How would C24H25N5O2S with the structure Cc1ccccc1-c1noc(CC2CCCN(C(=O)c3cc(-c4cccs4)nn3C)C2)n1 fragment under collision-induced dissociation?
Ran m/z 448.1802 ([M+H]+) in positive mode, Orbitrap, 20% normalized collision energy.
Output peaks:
      m/z rel. int.
===================
  159.055      0.06
  191.027      1.00
  284.140      0.02
  298.102      0.02
  316.111      0.46
  448.180      0.71
